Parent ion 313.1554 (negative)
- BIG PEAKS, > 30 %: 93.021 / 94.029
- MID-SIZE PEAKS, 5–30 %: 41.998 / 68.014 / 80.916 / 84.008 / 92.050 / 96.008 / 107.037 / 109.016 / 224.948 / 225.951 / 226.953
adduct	[M-H]-
neutral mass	314.1630
formula	C18H22N2O3
fragments	107.037 C6H5NO-; 93.021 C5H3NO-; 41.998 CNO-
smiles	COCCOc1cc(C(=O)Nc2ccccc2C(C)C)ccn1
instrument	Orbitrap ID-X
collision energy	NCE 60
